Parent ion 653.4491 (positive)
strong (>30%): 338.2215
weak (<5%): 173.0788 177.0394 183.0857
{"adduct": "[2M+Na]+", "neutral_mass": "315.2311", "formula": "C19H29N3O", "rdbe": "7", "instrument": "Bruker timsTOF Pro 2", "collision_energy": "60 eV", "ccs": "257.9"}
